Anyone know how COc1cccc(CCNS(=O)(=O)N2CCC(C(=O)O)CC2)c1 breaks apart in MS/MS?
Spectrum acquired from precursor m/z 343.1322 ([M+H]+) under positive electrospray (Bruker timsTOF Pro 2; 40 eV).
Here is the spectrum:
Intense [over 30%]: [105.071 135.081]
Moderate [5 to 30%]: [79.055 84.081 103.055 112.076 120.058 164.038]
Ion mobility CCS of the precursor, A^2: 168.2
